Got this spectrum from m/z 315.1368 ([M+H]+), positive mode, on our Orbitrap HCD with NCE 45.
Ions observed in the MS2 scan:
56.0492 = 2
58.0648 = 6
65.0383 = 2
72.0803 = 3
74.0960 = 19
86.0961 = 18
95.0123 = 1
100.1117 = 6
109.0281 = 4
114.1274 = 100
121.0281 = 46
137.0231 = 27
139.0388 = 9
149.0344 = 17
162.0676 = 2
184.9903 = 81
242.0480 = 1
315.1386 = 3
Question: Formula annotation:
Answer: C14H22N2O4S
Question: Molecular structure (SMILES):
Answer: CCN(CC)C(C)CNS(=O)(=O)c1ccc2c(c1)OCO2
